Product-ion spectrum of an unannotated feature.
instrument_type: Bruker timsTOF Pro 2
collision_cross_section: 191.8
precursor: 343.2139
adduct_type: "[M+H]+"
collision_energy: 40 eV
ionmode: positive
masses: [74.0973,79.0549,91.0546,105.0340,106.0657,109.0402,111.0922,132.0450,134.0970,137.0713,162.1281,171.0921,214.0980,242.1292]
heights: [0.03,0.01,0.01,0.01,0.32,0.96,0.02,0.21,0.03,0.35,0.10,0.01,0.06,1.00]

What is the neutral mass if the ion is [M+H]+? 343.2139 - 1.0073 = 342.2066 Da.
My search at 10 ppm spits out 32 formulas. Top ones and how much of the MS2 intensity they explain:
C16H27FN4O3 -0.3 ppm, 58%
C17H31N2O3P -1.8 ppm, 58%
C18H31ClN2O2 -2.3 ppm, 58%
C19H26N4O2 +3.1 ppm, 99%
C12H23FN10O +7.6 ppm, 97%
Top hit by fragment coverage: C19H26N4O2 [+3.1 ppm, RDBE 9]
Key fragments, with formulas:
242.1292 C14H16N3O+, loss of C5H11NO
137.0713 C7H9N2O+, loss of C12H18N2O
132.0450 C8H6NO+, loss of C11H21N3O
109.0402 C5H5N2O+, loss of C14H22N2O
106.0657 C7H8N+, loss of C12H19N3O2
These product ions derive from CCN(CC)C(=O)C(NC(=O)c1cc(C)nn1CC)c1ccccc1, molecular formula C19H26N4O2.
